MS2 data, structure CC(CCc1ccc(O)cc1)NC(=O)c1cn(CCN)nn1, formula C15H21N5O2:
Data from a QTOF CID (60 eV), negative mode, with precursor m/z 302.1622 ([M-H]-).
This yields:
77.0393 47 C6H5-
81.0457 139 C4H5N2-
93.0342 42 C6H5O-
106.0412 321 C5H4N3-
106.0441 304 C7H6O-
119.0500 999
119.0560 127
164.1107 68 C10H14NO-
